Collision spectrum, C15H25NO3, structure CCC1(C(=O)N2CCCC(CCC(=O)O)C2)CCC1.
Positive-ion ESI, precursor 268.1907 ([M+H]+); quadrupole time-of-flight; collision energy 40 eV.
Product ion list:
Mz = np.array([83.0503, 83.0867, 95.0874, 96.0818, 110.0974, 138.0920, 140.1079, 158.1185])
intensity = np.array([18, 48, 7, 100, 8, 15, 69, 7])
label = ["C5H7O+", "C6H11+", "C7H11+", "C6H10N+", "C7H12N+", "C8H12NO+", "C8H14NO+", "C8H16NO2+"]
CCS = 160.9
